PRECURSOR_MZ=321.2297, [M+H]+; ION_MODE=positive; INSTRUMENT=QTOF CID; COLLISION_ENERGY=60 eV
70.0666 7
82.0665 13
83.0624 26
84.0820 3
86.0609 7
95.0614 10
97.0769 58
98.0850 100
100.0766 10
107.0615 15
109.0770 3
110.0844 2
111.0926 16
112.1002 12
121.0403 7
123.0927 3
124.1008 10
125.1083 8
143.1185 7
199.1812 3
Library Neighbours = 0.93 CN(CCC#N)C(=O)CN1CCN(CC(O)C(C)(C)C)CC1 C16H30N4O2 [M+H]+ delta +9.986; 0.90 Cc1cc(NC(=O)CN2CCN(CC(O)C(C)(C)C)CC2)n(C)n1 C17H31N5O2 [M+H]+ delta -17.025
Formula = C17H28N4O2
Fragments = 112.1002 C6H12N2+; 111.0926 C6H11N2+; 107.0615 C6H7N2+; 98.0850 C5H10N2+; 97.0769 C5H9N2+; 95.0614 C5H7N2+; 83.0624 C4H7N2+; 82.0665 C5H8N+
Groups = amide; alcohol; tertiary amine; pyridine; piperazine
Smiles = CC(C)(C)C(O)CN1CCN(CC(=O)Nc2cccnc2)CC1
Name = 2-[4-(2-hydroxy-3,3-dimethylbutyl)piperazin-1-yl]-N-(pyridin-3-yl)acetamide
